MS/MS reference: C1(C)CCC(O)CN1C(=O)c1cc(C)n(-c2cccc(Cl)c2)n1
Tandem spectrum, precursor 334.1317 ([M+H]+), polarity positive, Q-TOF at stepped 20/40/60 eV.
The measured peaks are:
big peaks (30-100%): 219.0332 334.1319
mid-size peaks (5-30%): 98.0972 155.0614 156.0687 316.1221
small peaks (0-5%): 150.0117 184.0642
